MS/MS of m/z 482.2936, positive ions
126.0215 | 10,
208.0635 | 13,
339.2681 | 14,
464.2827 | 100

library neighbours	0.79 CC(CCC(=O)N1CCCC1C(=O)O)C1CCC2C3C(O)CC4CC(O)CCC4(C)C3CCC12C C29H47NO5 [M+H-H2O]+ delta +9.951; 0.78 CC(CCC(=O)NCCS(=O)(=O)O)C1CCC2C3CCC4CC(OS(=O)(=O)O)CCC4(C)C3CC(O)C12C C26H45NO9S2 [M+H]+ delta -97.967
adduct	[M+H-H2O]+
candidate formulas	C26H45NO6S (+0.3 ppm), C19H40ClF2N9O2 (+1.5 ppm), C27H41N5O2S (-2.4 ppm), C23H44ClF2N3O4 (-3.9 ppm), C22H45NO11 (-4.8 ppm); 51 CHNOPSFCl formulas within 5 ppm
formula	C26H45NO6S
np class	Terpenoids; Steroids
smiles	CC(CCC(=O)NCCS(=O)(=O)O)C1CCC2C3C(O)CC4CC(O)CCC4(C)C3CCC12C
main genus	Homo
instrument	Orbitrap ID-X
collision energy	NCE 15%
